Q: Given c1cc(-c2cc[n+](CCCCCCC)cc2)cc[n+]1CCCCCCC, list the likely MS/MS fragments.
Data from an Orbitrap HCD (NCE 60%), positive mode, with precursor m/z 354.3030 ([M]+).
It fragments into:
57.0696:22[C4H9+] 157.0758:100[C10H9N2+] 255.1861:41[C17H23N2+]
